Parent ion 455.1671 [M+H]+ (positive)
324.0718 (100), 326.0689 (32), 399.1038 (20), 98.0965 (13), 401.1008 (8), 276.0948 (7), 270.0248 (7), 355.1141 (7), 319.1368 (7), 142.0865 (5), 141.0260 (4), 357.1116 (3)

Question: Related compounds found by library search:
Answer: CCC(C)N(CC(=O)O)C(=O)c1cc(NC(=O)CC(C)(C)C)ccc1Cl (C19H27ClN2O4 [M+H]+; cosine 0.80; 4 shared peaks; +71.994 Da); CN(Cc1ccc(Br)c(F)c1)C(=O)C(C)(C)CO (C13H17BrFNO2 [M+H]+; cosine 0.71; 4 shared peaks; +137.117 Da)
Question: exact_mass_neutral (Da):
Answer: 454.1583
Question: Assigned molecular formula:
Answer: C21H25ClF2N4O3
Question: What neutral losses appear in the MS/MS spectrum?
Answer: C4H8 (butene) to 399.1038
Question: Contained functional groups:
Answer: carbamate; benzene ring; piperidine; aryl fluoride; aryl chloride
Question: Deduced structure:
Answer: CN(C(=O)OC(C)(C)C)C1CCCN(c2cnn(-c3ccc(F)cc3F)c(=O)c2Cl)C1
Question: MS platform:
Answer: Bruker timsTOF Pro 2
Question: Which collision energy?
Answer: 40 eV
Question: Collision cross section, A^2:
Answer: 207.9
